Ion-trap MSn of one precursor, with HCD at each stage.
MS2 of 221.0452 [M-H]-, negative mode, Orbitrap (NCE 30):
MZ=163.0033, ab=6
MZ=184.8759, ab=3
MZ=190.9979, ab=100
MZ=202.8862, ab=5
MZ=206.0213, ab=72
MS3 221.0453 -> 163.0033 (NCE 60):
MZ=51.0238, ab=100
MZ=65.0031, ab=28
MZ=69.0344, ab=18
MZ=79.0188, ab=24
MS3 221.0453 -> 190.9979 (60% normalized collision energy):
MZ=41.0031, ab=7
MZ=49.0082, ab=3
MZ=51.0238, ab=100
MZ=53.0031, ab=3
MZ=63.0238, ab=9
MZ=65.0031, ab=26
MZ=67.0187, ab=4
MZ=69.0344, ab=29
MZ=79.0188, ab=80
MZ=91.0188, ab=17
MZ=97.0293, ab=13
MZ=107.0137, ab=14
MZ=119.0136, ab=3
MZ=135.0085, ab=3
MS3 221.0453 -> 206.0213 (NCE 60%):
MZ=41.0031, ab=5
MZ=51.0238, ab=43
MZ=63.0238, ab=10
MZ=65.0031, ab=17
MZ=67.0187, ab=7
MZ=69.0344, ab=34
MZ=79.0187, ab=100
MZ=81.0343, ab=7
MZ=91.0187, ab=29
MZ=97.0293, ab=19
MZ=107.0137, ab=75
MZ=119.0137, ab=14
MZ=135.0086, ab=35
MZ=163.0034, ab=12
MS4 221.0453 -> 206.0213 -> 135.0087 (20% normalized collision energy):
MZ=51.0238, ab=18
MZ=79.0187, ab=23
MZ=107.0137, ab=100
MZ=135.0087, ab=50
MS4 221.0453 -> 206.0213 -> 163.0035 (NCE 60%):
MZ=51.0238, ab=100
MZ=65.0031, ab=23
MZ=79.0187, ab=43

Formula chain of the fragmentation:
C11H9O5- -(C3H6O)-> C8H3O4-
C11H9O5- -(C2H6)-> C9H3O5-
C11H9O5- -(CH3)-> C10H6O5- -(C2H3O)-> C8H3O4-
Q: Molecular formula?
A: C11H10O5
Q: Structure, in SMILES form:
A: COc1cc2ccc(=O)oc2c(OC)c1O
Q: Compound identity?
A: Isofraxidin
